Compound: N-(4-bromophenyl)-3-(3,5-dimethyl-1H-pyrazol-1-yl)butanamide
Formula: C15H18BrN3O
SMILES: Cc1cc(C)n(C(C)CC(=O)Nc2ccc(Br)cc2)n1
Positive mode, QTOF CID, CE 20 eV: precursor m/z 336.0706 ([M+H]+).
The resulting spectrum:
DOMINANT: 97.0762 [C5H9N2+]; 165.1029 [C9H13N2O+]
INTERMEDIATE: 240.0021 [C10H11BrNO+]; 336.0708 [C15H19BrN3O+]
